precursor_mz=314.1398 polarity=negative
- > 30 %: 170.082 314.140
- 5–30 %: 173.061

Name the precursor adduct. [M-H]-
Determine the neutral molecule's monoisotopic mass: 315.1471
Molecular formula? C18H21NO4
Can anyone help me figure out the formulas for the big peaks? 173.061 C11H9O2-; 170.082 C8H12NO3-
rdbe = 9
SMILES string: O=C(NCC(O)c1ccc(-c2ccco2)cc1)C1CCOCC1
Which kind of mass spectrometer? Orbitrap ID-X
CE: 20% (normalized)
